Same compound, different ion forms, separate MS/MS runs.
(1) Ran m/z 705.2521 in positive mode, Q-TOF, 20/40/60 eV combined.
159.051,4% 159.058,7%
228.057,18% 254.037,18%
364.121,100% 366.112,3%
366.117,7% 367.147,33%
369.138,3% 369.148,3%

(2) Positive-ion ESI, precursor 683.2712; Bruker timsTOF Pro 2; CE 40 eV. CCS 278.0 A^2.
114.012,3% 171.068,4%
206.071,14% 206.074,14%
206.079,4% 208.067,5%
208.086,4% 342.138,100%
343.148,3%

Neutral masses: 341.1314 from 705.2521 as [2M+Na]+, 341.1320 from 683.2712 as [2M+H]+.
Formula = C17H19N5OS
Fragments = from the [2M+H]+ precursor, 342.138 C17H20N5OS+; 206.074 C10H12N3S+; 114.012 C3H4N3S+
Smiles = n1nc(Cc2ccc(C)cc2)sc1NC(=O)NC1CCCC1C#N
Name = 1-(2-cyanocyclopentyl)-3-{5-[(4-methylphenyl)methyl]-1,3,4-thiadiazol-2-yl}urea
